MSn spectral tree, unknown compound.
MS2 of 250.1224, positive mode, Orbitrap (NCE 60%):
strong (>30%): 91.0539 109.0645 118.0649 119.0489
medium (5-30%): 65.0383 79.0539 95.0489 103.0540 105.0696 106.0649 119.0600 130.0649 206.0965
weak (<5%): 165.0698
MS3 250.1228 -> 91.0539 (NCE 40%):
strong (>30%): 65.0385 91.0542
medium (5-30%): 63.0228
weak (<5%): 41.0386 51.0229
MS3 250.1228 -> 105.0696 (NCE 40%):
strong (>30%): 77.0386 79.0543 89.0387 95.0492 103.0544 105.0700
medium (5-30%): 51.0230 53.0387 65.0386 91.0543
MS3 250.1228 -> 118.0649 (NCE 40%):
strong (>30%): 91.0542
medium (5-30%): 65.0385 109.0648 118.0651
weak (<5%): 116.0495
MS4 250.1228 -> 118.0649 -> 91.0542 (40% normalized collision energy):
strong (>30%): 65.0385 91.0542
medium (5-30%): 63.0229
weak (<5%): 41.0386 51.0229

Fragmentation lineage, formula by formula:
C17H16NO+ -(C10H9NO)-> C7H7+
C17H16NO+ -(C9H8O)-> C8H8N+ -(CHN)-> C7H7+
Which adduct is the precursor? [M+H]+
Give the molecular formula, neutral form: C17H15NO
Name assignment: 3,5-bis(4-methylphenyl)isoxazole
Proposed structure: c1(C)ccc(-c2cc(-c3ccc(C)cc3)no2)cc1
